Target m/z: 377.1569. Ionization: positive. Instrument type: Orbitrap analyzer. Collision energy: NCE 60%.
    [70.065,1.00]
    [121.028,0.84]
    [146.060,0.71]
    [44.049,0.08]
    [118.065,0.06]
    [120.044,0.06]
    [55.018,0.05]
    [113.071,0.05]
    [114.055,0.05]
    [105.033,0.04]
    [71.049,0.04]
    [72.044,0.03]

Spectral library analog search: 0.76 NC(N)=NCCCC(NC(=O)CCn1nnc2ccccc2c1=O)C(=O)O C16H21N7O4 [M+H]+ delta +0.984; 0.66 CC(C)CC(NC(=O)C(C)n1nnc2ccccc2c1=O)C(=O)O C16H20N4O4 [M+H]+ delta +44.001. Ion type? [M+H]+. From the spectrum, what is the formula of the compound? C16H20N6O5. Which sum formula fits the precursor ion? C16H21N6O5+. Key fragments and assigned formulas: 114.055 C5H8NO2+, 113.071 C5H9N2O+, 72.044 C3H6NO+, 71.049 C4H7O+, 70.065 C4H8N+, 55.018 C3H3O+, 44.049 C2H6N+. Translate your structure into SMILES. CC(C(=O)NC(CCCNC(N)=O)C(=O)O)n1nnc2ccccc2c1=O.
